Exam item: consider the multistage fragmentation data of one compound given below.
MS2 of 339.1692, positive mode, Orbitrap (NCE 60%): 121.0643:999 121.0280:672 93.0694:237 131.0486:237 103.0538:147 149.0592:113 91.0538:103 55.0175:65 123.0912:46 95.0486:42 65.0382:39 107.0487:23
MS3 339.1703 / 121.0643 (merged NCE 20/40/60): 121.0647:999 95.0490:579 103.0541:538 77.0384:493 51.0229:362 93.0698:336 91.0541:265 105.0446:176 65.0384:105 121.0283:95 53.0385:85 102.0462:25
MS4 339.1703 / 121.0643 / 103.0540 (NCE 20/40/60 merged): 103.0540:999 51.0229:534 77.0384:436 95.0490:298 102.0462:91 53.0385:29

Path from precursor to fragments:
C20H23N2O3+, minus C12H14N2O2 gives C8H9O+, minus H2O gives C8H7+
Adduct: [M+H]+
Formula: C20H22N2O3
Smiles: c1ccc(NC(=O)C2CC2)c(C)c1NC(=O)c1ccccc1OCC
Name: N-{3-[(cyclopropylcarbonyl)amino]-2-methylphenyl}-2-ethoxybenzamide
